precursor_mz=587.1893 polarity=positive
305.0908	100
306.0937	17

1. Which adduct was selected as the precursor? [2M+Na]+
2. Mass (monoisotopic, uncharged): 282.1004
3. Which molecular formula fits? C16H14N2O3
4. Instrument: Bruker timsTOF Pro 2
5. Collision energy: 20 eV
6. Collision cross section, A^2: 234.9
